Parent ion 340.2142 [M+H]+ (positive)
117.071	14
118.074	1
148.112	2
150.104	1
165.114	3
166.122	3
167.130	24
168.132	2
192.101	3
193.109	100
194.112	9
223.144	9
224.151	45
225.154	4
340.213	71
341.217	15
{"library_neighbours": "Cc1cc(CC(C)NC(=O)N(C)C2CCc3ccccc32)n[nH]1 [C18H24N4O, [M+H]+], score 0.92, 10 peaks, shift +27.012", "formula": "C19H25N5O", "groups": "urea; benzene ring; pyrimidine", "smiles": "Cc1cc(CNC(=O)N(C)C2CCc3ccccc32)nc(N(C)C)n1", "name": "3-(2,3-dihydro-1H-inden-1-yl)-1-{[2-(dimethylamino)-6-methylpyrimidin-4-yl]methyl}-3-methylurea", "instrument": "Bruker timsTOF Pro 2", "collision_energy": "20 eV", "ccs": "185.5"}
